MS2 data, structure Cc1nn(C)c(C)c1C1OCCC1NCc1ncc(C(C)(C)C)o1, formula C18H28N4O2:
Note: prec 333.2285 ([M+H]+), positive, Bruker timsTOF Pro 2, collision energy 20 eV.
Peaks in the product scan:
138.0921 111 C8H12NO+
151.0869 82 C8H11N2O+
177.1264 106
179.1189 337 C10H15N2O+
223.1447 401 C12H19N2O2+
303.2182 827 C17H27N4O+
315.2181 999 C18H27N4O+
333.2291 350 C18H29N4O2+
